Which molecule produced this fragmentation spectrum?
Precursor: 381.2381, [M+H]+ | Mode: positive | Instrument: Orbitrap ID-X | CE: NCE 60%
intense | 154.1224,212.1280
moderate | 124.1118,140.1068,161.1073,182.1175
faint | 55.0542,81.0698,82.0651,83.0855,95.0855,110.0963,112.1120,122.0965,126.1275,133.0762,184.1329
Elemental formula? C20H32N2O5. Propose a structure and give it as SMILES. CC1(C)CN(C(=O)COCC(=O)N2CC(C)(C)C3COCC32)C2COCC21.
